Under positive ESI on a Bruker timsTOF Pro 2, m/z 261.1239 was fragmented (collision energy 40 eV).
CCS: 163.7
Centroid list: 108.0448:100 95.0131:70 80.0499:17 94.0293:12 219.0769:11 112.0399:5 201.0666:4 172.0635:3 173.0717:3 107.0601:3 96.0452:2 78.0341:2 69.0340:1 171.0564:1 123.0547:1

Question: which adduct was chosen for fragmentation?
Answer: [M+H]+
Question: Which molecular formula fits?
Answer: C14H16N2O3
Question: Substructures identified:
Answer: amide, pyridine, furan
Question: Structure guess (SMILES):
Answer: C(C)(C)Oc1ccc(CNC(=O)c2ccoc2)cn1
